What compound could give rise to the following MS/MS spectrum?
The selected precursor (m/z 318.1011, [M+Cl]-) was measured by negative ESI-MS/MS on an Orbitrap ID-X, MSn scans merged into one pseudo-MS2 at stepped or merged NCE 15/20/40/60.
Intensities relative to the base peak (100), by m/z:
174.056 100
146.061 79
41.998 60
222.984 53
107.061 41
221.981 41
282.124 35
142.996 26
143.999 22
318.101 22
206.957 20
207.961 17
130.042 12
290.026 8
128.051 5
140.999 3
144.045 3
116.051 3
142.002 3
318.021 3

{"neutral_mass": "283.1321", "precursor_ion": "C16H17ClN3O2-", "fragments": "174.056 C10H8NO2-; 146.061 C9H8NO-; 41.998 CNO-", "diagnostic_ions": "41.998 = cyanate", "formula": "C16H17N3O2", "rdbe": "10", "groups": "alcohol, urea, benzene ring, pyridine", "smiles": "Cc1cnccc1NC(=O)NC1c2ccccc2CC1O"}
